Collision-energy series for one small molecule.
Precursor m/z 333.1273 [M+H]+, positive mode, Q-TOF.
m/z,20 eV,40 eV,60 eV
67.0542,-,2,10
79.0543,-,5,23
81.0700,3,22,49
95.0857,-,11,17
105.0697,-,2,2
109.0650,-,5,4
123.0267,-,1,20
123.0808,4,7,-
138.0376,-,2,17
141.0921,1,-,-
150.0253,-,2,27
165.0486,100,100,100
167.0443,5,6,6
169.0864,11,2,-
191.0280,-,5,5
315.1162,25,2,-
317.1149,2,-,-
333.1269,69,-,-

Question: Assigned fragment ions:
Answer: 315.1162 C17H19N2O2S+; 169.0864 C9H13O3+; 165.0486 C8H9N2S+; 150.0253 C7H6N2S+; 95.0857 C7H11+; 81.0700 C6H9+; 79.0543 C6H7+; 67.0542 C5H7+
Question: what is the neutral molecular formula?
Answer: C17H20N2O3S
Question: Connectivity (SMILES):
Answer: C(C(=O)Nc1nc2ccc(C)cc2s1)C1(CC(=O)O)CCCC1
